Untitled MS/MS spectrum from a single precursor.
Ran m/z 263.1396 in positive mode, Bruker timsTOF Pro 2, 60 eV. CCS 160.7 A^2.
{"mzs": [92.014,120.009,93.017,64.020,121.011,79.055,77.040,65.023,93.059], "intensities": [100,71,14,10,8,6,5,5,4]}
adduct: [M+H-NH3]+
formula: C14H21N3O3
smiles: CC(C)(C)C1CN(C(=O)c2ccc(C(N)=O)[nH]2)CCO1
name: 5-(2-tert-butylmorpholine-4-carbonyl)-1H-pyrrole-2-carboxamide
